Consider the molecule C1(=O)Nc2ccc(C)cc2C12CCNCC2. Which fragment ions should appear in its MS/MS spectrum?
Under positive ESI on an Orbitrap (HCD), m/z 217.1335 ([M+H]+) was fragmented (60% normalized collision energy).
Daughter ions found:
217.1337 9
215.1180 6
172.0757 7
170.0964 100
160.0756 25
155.0728 21
154.0650 10
144.0807 20
143.0854 7
128.0619 8
56.0494 49
42.0338 10
